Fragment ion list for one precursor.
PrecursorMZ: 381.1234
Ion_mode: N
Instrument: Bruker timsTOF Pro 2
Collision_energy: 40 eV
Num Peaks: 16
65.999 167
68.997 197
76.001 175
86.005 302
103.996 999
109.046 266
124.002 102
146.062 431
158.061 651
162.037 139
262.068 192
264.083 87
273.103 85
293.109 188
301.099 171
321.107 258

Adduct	[M-H]-
Formula	C19H18F4N2O2
Smiles	c1(C(=O)NCC(F)(F)F)ccc(CN(C)C(=O)Cc2ccccc2F)cc1
